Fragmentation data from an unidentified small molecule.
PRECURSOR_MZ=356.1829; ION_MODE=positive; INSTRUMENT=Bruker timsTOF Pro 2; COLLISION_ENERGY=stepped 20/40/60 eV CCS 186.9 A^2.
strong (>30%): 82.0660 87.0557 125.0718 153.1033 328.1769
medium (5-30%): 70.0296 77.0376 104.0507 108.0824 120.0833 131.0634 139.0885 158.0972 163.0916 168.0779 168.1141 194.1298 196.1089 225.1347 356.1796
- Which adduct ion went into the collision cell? [M+H]+
- Chemical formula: C17H21N7O2
- What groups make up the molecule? amide; urea; benzene ring; piperidine
- Best-matching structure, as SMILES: O=C(Cn1nnc(-c2ccccc2)n1)N1CCC(N2CCNC2=O)CC1
